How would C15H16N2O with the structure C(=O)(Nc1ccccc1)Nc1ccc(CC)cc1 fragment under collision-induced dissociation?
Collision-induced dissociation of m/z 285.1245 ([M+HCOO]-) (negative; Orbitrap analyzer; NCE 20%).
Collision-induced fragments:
major: 44.9977; 92.0500 [C6H6N-]; 120.0815 [C8H10N-]; 239.1184 [C15H15N2O-]
